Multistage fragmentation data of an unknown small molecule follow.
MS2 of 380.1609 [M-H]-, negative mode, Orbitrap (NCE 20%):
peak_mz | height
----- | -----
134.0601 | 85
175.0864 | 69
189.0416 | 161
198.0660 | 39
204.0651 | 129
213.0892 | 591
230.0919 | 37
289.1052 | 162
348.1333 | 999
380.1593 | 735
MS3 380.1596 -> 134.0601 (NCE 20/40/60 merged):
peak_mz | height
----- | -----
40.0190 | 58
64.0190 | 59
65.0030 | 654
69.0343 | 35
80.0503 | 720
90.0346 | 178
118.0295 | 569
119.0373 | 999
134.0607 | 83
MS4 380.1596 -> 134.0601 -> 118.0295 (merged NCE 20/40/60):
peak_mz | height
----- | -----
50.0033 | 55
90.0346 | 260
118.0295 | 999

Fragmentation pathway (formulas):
C21H22N3O4- -(C13H14N2O3)-> C8H8NO- -(CH4)-> C7H4NO-
- Based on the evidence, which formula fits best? C21H23N3O4
- Best-matching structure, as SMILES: N(C(=O)c1cc(C(C)C)nc2onc(C)c12)C(Cc1ccccc1)C(=O)OC
- Name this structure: EiM08-20111
